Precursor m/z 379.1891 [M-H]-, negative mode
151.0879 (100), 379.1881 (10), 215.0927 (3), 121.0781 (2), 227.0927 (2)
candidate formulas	C20H24N6O2 (+0.8 ppm), C18H29N4O3P (-3.6 ppm), C18H34Cl2N2O2 (-8.8 ppm); 64 CHNOPSFCl formulas within 10 ppm
formula	C20H24N6O2
smiles	n1(-c2ccccn2)ncc(C(=O)NCC2CCCOC2c2cn[nH]c2)c1CC
instrument	Bruker timsTOF Pro 2
collision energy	20 eV
ccs	198.3
